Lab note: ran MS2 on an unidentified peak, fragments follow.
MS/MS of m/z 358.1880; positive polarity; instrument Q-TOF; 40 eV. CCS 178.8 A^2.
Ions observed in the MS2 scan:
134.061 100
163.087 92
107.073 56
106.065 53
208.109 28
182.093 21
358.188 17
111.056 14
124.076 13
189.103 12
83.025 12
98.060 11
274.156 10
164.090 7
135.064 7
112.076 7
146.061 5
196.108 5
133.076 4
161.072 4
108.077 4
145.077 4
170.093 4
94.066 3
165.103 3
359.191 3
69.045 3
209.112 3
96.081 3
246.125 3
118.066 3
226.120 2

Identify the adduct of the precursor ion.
[M+H]+
Theoretical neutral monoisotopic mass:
357.1801
Which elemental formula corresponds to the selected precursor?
C18H24N5O3+
List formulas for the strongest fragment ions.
163.087 C9H11N2O+; 134.061 C8H8NO+; 107.073 C7H9N+
m/z 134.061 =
C8H8NO+
Which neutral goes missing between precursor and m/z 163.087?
C9H13N3O2
Identify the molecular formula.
C18H23N5O3
Anyone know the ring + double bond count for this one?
10
Detected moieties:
amide, tertiary amine, pyridine, morpholine
What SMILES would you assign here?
Cc1noc(C2CN(C3CN(C(=O)Cc4cccnc4C)C3)CCO2)n1
